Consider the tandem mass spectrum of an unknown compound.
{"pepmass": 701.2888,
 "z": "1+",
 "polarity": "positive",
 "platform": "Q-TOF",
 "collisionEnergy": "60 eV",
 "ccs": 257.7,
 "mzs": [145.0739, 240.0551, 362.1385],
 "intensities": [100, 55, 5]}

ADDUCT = [2M+Na]+
NEUTRAL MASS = 339.1495
PRECURSOR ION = C36H36F2N10NaO2+
FRAGMENTS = 362.1385 C18H18FN5NaO+, 145.0739 C7H10N2Na+
FORMULA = C18H18FN5O
RDBE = 12
GROUPS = urea, benzene ring, pyridine, pyrazole, aryl fluoride
SMILES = O=C(NCCc1ccccn1)Nc1ccnn1Cc1ccccc1F
